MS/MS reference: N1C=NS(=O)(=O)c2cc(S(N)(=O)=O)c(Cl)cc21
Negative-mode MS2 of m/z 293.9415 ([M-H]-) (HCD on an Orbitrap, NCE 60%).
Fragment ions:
114.0217, 0.03 <C7H2N2->; 115.0295, 0.03 <C7H3N2->; 118.0167, 0.04; 119.0006, 0.02; 151.0060, 0.06 <C7H4ClN2->; 178.9912, 0.30 <C7H3N2O2S->; 181.9783, 0.02; 182.9861, 0.04; 213.9599, 1.00 <C7H3ClN2O2S->; 214.9678, 0.18 <C7H4ClN2O2S->; 229.9548, 0.03; 293.9405, 0.02 <C7H5ClN3O4S2->
